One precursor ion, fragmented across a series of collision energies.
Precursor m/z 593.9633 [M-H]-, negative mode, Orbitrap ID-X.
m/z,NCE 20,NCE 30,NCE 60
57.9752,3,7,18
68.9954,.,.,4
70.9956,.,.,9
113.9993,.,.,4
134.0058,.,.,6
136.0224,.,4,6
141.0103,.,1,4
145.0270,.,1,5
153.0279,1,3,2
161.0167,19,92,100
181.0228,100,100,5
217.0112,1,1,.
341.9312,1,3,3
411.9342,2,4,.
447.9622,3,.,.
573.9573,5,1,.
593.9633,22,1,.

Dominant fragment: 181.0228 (C5H4F3N2O2-) at low energy, 161.0167 (C5H3F2N2O2-) at high energy.
Fragments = 181.0228 C5H4F3N2O2-, 161.0167 C5H3F2N2O2-
Formula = C20H14Cl3F6N3O3S
Smiles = Cc1cc(C2=NOC(c3cc(Cl)c(Cl)c(Cl)c3)(C(F)(F)F)C2)sc1C(=O)NCC(=O)NCC(F)(F)F
Name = Lotilaner
